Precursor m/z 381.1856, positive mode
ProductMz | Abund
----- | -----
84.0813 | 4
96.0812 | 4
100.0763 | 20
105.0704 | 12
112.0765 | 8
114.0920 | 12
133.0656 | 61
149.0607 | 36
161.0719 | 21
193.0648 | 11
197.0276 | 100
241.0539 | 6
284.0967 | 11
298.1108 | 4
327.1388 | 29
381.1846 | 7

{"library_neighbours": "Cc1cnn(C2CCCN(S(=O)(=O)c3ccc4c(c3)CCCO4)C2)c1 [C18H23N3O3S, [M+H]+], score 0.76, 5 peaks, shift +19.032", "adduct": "[M+H]+", "neutral_mass": "380.1770", "candidate_formulas": "C16H29FN2O5S (+0.5 ppm), C16H26F6O3 (-0.8 ppm), C12H28N8O2S2 (+1.7 ppm), C19H28N2O4S (+3.5 ppm), C14H28F4N2O3S (+7.0 ppm); 80 CHNOPSFCl formulas within 10 ppm", "formula": "C19H28N2O4S", "smiles": "CN1CCOC(CN(CC2CC2)S(=O)(=O)c2ccc3c(c2)CCCO3)C1", "instrument": "Bruker timsTOF Pro 2", "collision_energy": "40 eV"}
